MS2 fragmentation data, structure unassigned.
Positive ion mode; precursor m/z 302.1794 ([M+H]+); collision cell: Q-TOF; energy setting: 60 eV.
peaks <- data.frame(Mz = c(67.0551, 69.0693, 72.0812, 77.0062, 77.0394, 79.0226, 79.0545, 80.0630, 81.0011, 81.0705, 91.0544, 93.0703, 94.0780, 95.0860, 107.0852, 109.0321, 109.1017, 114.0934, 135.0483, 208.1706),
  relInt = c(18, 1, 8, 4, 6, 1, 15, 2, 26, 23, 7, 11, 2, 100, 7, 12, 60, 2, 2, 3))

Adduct [M+H]+ -> M = 302.1794 - 1.0073 = 301.1721 Da
Taking C15H27NO3S from the 12 candidates at 10 ppm (+3.2 ppm error, RDBE 3).
The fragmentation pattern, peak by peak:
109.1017 C8H13+, loss of C7H15NO3S
109.0321 C3H9O2S+, loss of C12H19NO
95.0860 C7H11+, loss of C8H17NO3S
93.0703 C7H9+, loss of C8H19NO3S
81.0705 C6H9+, loss of C9H19NO3S
81.0011 CH5O2S+, loss of C14H23NO
79.0545 C6H7+, loss of C9H21NO3S
72.0812 C4H10N+, loss of C11H18O3S
67.0551 C5H7+, loss of C10H21NO3S
Cleaved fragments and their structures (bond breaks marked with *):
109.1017 *CC1CC2CCC1C2
109.0321 *CS(=O)(=O)CC
95.0860 *C1CC2CCC1C2
93.0703 *C1CC2CCC1C2
What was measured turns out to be C(C)(CS(=O)(=O)CC)N(C)C(=O)CC1CC2CCC1C2, i.e. C15H27NO3S.
